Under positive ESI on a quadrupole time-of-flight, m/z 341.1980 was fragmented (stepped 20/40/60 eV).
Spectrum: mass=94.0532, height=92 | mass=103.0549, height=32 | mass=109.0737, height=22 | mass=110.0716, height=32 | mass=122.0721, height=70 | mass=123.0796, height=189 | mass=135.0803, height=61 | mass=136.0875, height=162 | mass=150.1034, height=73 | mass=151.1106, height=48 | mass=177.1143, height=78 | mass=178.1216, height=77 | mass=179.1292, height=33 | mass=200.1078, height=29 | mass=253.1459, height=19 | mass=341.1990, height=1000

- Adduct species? [M+H]+
- Neutral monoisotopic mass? 340.1899
- Give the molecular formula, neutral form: C19H24N4O2
- Ring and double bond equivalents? 10
- What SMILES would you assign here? COC(C)(C(=O)N1CCN(c2ccnc(C)n2)CC1)c1ccccc1
- Which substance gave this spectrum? 2-methoxy-1-[4-(2-methylpyrimidin-4-yl)piperazin-1-yl]-2-phenylpropan-1-one
